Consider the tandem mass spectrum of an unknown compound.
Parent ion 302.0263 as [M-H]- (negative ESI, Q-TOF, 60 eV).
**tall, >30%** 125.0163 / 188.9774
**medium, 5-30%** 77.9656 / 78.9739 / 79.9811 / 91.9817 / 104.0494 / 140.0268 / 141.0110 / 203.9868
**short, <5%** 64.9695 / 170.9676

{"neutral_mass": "303.0332", "precursor_ion": "C12H13ClNO4S-", "fragments": "188.9774 C7H6ClO2S-; 125.0163 C7H6Cl-; 77.9656 NO2S-", "formula": "C12H14ClNO4S", "rdbe": "6", "groups": "carboxylic acid; sulfonamide; benzene ring; pyrrolidine; aryl chloride", "name": "1-(5-chloro-2-methylbenzenesulfonyl)pyrrolidine-3-carboxylic acid", "smiles": "Cc1ccc(Cl)cc1S(=O)(=O)N1CCC(C(=O)O)C1"}
